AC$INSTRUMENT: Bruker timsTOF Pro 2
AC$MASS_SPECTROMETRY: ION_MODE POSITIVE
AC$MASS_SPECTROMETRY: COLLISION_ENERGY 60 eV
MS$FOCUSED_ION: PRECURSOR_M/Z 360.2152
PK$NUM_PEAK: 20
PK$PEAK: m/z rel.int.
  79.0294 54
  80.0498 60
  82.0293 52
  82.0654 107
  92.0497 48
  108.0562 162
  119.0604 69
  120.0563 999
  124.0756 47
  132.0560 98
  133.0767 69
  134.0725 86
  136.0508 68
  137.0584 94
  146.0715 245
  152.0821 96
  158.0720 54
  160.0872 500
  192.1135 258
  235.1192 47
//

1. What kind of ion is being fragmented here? [M+H]+
2. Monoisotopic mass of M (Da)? 359.2070
3. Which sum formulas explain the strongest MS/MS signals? 192.1135 C10H14N3O+, 160.0872 C9H10N3+, 120.0563 C6H6N3+
4. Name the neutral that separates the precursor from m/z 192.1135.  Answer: C7H12N4O
5. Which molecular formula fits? C17H25N7O2
6. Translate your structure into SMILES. n1(C(C)C)nnc(C(=O)NCC2CC(OC)CN2c2ccncn2)c1C
